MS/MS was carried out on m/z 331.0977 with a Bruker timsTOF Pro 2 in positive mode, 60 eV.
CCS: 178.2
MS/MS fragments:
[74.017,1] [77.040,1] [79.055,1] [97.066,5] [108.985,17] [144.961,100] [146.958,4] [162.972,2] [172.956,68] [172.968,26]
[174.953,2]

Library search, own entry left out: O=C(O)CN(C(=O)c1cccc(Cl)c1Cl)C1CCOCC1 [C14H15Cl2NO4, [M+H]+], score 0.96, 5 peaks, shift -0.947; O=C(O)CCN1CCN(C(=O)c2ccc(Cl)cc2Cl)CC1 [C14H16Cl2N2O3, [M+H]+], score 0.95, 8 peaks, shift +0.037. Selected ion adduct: [M+H]+. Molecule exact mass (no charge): 330.0902. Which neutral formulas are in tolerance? C15H20Cl2N2O2 (+0.7 ppm), C11H21ClFN2O4P (-2.2 ppm), C10H22N2O6S2 (-4.6 ppm), C18H18O4S (-6.5 ppm), C12H13F3N6S (+9.0 ppm); 83 CHNOPSFCl formulas within 10 ppm. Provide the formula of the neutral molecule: C15H20Cl2N2O2. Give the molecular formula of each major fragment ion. 172.956 C7H3Cl2O+, 144.961 C6H3Cl2+, 108.985 C6H2Cl+, 97.066 C6H9O+. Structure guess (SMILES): CN(C)C1(CNC(=O)c2ccc(Cl)c(Cl)c2)CCOCC1.
